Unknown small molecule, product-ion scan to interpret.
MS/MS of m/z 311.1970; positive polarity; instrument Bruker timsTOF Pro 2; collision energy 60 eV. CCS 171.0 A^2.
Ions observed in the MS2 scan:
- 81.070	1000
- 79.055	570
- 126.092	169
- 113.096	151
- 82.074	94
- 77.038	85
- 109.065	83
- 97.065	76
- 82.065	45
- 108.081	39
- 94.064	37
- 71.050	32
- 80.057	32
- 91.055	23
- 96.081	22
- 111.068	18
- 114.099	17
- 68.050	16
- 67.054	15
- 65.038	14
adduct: [M+H]+
formula: C16H26N2O4
smiles: COC1(C(=O)N2CC3COCCC3(C(N)=O)C2)CCCCC1
